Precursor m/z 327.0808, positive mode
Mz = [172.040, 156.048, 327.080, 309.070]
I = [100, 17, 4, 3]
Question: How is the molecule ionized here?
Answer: [M+H]+
Question: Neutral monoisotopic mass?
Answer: 326.0725
Question: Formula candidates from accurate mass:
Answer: C17H14N2O3S (+3.1 ppm), C9H18F4N2O2S2 (-3.2 ppm), C17H11FN2O4 (+9.9 ppm); 86 CHNOPSFCl formulas within 10 ppm
Question: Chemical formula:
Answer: C17H14N2O3S
Question: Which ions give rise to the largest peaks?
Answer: 172.040 C10H6NO2+, 156.048 C7H10NOS+
Question: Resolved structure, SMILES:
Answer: CS(=O)c1cccc(NC(=O)c2c[nH]c3ccccc3c2=O)c1
Question: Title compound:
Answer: N-(3-methanesulfinylphenyl)-4-oxo-1,4-dihydroquinoline-3-carboxamide
Question: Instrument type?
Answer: Bruker timsTOF Pro 2
Question: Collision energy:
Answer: 20 eV
Question: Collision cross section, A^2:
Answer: 169.0
